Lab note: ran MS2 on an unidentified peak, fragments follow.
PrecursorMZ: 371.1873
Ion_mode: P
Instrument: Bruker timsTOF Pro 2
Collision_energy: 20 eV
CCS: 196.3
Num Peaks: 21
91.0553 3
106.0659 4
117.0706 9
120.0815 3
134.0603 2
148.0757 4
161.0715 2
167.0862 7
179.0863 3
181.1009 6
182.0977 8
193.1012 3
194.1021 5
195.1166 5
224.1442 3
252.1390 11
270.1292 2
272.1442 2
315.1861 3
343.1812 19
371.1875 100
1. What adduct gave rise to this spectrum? [M+H]+
2. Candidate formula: C23H22N4O
3. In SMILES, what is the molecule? O=C(Cn1nnc2ccccc21)NCCC(c1ccccc1)c1ccccc1
